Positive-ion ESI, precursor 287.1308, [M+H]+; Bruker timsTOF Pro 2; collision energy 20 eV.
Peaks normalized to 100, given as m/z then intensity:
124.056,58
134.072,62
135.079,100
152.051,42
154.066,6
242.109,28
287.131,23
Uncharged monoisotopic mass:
286.1230
Determine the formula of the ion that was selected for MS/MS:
C15H16FN4O+
Write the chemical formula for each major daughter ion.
242.109 C14H13FN3+, 154.066 C8H9FNO+, 152.051 C8H7FNO+, 134.072 C7H8N3+, 124.056 C7H7FN+
How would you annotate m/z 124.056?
C7H7FN+
Neutral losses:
CH3NO (formamide (or NH3 + CO)) to 242.109
Proposed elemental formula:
C15H15FN4O
Compute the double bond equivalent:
10
Groups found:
amide, tertiary amine, benzene ring, pyrimidine, aryl fluoride
Annotated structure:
NC(=O)C(c1ccc(F)cc1)N1CCc2cncnc2C1
